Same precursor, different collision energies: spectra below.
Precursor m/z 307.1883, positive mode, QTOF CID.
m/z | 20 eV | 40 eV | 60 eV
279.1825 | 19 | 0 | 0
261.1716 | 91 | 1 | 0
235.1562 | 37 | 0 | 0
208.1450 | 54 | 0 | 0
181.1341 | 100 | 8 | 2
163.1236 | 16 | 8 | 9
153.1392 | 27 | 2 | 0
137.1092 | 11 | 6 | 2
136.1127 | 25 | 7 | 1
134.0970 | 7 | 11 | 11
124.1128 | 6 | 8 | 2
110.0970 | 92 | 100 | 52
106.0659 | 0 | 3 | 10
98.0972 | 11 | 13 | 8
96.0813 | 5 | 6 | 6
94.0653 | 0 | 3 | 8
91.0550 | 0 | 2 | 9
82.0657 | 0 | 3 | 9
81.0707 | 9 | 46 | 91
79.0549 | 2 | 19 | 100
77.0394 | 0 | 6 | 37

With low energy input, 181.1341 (C10H17N2O+) is the prominent product ion; with high energy input, 79.0549 (C6H7+) is.
{"adduct": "[M+H]+", "formula": "C14H22N6O2", "smiles": "n1oc(CNC2CCCCC2n2cc(CO)nn2)nc1CC", "name": "{1-[(1R,2S)-2-{[(3-ethyl-1,2,4-oxadiazol-5-yl)methyl]amino}cyclohexyl]-1H-1,2,3-triazol-4-yl}methanol"}
